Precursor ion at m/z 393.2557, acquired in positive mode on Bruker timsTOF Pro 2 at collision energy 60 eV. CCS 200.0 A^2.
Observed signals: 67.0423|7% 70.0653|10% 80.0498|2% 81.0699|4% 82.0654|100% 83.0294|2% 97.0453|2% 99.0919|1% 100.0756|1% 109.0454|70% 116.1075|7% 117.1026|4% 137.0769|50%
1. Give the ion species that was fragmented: [M+H]+
2. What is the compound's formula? C22H33FN2O3
3. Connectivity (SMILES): CC(C)CCC(=O)NCC1(O)CCN(C(=O)CC(C)(C)c2ccc(F)cc2)C1
4. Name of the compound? N-({1-[3-(4-fluorophenyl)-3-methylbutanoyl]-3-hydroxypyrrolidin-3-yl}methyl)-4-methylpentanamide
